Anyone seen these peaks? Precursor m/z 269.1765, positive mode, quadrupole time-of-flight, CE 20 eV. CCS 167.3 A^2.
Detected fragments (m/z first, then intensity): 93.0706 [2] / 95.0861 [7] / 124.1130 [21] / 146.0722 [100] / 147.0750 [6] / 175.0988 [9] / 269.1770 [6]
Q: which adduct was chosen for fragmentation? [M+H]+. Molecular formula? C16H20N4. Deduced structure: c1ccc(-n2cnnc2CNC2CCC23CCC3)cc1.
